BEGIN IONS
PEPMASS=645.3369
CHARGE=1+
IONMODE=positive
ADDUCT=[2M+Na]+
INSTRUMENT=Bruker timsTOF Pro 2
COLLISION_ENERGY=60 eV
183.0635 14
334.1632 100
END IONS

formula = C16H25NO5
fragments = 334.1632 C16H25NNaO5+
smiles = O=C(O)C1CC2CCCCC2N1C(=O)COCC1CCCO1
